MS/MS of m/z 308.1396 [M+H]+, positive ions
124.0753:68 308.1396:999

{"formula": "C18H17N3O2", "precursor_ion": "C18H18N3O2+", "smiles": "Cc1ccc(-c2ocnc2C(=O)Nc2cc(C)nc(C)c2)cc1", "instrument": "Orbitrap ID-X", "collision_energy": "20% (normalized)"}
